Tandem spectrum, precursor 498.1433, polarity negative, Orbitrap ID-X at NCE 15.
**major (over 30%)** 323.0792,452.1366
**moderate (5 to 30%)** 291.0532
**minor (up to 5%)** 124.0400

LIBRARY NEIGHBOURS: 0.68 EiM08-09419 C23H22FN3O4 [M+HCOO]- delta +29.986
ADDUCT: [M+HCOO]-
FORMULA: C24H24ClN3O4
PRECURSOR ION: C25H25ClN3O6-
FRAGMENTS: 452.1366 C24H23ClN3O4-, 323.0792 C15H16ClN2O4-, 291.0532 C14H12ClN2O3-
CLASS: Hybrid peptides
SMILES: O=C(OC)C(Cc1c[nH]c2ccccc12)NC(=O)C1CC(=O)N(Cc2ccc(Cl)cc2)C1
